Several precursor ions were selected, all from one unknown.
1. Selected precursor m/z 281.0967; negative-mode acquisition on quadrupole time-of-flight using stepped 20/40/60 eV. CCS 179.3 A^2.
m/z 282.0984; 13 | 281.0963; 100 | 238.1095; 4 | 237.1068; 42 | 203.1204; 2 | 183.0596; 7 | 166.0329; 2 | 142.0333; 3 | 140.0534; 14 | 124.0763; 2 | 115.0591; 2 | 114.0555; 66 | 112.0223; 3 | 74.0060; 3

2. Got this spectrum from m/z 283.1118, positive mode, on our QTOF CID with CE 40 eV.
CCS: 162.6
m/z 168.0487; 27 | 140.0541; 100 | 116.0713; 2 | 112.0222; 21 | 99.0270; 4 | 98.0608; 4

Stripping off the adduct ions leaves 282.1040 from 281.0967 as [M-H]-; 282.1045 from 283.1118 as [M+H]+.
Question: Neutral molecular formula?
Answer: C13H18N2O3S
Question: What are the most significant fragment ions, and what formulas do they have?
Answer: from the [M+H]+ precursor, 168.0487 C8H10NOS+; 140.0541 C7H10NS+; 112.0222 C5H6NS+; 98.0608 C5H8NO+
Question: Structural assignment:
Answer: C1CC(C(=O)O)CN1C(=O)CCCc1csc(C)n1
